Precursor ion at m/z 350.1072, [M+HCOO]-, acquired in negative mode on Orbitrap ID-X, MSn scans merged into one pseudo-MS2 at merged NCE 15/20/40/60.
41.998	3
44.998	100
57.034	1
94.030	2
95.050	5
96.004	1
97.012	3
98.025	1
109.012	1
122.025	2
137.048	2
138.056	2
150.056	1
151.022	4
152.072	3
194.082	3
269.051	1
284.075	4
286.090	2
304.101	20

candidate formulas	C8H21ClFN5O2S (+0.5 ppm), C16H19NO3S (+1.4 ppm), C16H17ClFN3 (-1.7 ppm), C17H12FN5 (+4.3 ppm), C13H17F2NO5 (+5.0 ppm); 18 CHNOPSFCl formulas within 5 ppm
formula	C16H19NO3S
fragments	304.101 C16H18NO3S-, 151.022 C8H7OS-, 97.012 C5H5S-, 95.050 C6H7O-
neutral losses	CH2O2 (formic acid from the adduct) to 304.101
diagnostic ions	41.998 = cyanate
groups	amide, alcohol, furan, thiophene
smiles	c1c(C)oc(C)c1C(=O)NCC1(O)CCCc2sccc21
